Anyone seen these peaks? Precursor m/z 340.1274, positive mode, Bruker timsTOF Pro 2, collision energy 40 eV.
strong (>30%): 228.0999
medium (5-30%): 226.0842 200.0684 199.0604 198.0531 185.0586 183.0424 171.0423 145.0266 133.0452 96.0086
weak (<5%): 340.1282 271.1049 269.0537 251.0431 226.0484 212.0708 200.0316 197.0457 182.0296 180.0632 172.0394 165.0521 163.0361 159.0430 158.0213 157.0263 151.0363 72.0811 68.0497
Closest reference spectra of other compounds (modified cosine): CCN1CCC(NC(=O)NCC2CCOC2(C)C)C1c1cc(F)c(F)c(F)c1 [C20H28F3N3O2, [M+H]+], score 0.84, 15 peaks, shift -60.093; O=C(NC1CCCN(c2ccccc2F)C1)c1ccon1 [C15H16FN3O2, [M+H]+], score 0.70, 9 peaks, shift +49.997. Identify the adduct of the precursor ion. [M+H]+. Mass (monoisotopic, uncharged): 339.1195. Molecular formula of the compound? C16H16F3N3O2. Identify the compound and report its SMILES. CCN1CCC(NC(=O)c2ccon2)C1c1cc(F)c(F)c(F)c1.
